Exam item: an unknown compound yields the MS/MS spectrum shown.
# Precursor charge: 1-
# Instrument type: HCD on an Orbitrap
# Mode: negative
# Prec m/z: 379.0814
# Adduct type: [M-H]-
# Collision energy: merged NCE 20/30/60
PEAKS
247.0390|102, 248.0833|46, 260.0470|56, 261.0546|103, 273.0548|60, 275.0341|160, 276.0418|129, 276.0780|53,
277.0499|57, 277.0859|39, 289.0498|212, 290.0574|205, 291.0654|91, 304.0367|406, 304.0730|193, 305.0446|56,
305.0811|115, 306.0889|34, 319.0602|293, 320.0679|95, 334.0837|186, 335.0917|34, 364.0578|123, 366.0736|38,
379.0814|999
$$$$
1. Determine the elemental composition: C21H16O7
2. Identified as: Diphyllin
3. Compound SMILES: COc1cc2c(O)c3c(c(-c4ccc5c(c4)OCO5)c2cc1OC)C(=O)OC3
4. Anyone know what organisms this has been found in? Cleistanthus collinus, Justicia procumbens and 17 more
